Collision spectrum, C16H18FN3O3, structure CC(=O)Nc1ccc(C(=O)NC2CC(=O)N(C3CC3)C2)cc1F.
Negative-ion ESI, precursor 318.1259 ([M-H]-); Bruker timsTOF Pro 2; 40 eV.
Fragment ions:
132.045 999 C8H6NO-
175.051 722 C9H7N2O2-
157.040 285 C9H5N2O-
298.120 51 C16H16N3O3-
177.046 34
152.052 34 C8H7FNO-
135.035 21 C7H4FN2-
Collision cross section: 183.7
